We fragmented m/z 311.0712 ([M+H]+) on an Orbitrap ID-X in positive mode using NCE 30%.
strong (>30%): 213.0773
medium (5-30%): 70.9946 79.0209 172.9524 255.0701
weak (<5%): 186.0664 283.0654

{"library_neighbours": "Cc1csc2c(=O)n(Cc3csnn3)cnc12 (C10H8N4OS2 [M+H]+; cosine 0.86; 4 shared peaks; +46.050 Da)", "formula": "C14H10N6OS", "smiles": "n1(-c2ccccc2)ncc2c(=O)n(Cc3csnn3)cnc21"}
